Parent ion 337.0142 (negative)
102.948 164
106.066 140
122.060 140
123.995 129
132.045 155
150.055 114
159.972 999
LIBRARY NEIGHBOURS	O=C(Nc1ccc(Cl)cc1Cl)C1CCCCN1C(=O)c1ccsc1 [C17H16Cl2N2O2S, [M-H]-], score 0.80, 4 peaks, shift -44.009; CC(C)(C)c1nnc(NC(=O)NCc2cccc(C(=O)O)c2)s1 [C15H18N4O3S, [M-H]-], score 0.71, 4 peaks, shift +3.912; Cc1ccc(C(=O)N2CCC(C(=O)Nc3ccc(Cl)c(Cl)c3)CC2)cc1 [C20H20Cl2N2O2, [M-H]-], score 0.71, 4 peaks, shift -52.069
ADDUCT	[M-H]-
FORMULA	C15H12Cl2N2O3
SMILES	c1cc(Cl)cc(Cl)c1NC(=O)Nc1ccc(CC(=O)O)cc1
INSTRUMENT	Orbitrap ID-X
COLLISION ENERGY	60% (normalized)
